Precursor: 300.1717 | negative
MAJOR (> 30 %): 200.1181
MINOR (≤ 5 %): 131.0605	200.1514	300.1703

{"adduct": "[M-H]-", "neutral_mass": "301.1790", "formula": "C17H23N3O2", "smiles": "CC(C)(C)OC(=O)N1CCCC(c2nc3ccccc3[nH]2)C1", "instrument": "Orbitrap ID-X", "collision_energy": "NCE 45"}
